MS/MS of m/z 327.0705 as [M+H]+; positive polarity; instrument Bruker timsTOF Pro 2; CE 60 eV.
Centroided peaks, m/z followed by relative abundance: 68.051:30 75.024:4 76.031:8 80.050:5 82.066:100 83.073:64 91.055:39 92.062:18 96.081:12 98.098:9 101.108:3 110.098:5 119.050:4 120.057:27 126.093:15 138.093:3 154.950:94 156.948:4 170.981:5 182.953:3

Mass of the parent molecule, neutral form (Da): 326.0630. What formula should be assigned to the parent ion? C14H20BrN2O2+. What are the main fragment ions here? 154.950 C6H4Br+, 91.055 C7H7+, 83.073 C5H9N+, 82.066 C5H8N+, 68.051 C4H6N+. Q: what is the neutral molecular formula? C14H19BrN2O2. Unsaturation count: 6. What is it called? 1-[3-(aminomethyl)pyrrolidin-1-yl]-2-(4-bromophenoxy)propan-1-one. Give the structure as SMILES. c1cc(OC(C)C(=O)N2CCC(CN)C2)ccc1Br.
